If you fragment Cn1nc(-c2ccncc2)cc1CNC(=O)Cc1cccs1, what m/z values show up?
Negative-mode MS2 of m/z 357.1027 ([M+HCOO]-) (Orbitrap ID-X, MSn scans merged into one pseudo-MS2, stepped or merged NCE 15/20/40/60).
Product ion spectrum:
44.998 11
51.024 3
54.035 18
56.980 2
96.004 36
97.012 100
158.072 39
213.078 6
311.097 74
